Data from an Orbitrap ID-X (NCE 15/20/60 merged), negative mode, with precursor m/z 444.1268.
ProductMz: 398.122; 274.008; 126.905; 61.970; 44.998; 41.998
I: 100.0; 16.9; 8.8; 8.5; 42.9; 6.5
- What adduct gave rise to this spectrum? [M+HCOO]-
- Which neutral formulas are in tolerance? C17H25N3O4S2 (-0.1 ppm), C18H24ClFN3O2P (+1.8 ppm), C9H25Cl2F2N9S (-3.2 ppm); 75 CHNOPSFCl formulas within 5 ppm
- Formula: C17H25N3O4S2
- Are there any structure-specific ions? 41.998 = cyanate
- Propose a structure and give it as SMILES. CCNS(=O)(=O)c1ccc(C(=O)N=S2(=O)CCCC3(CCCN3)C2)cc1
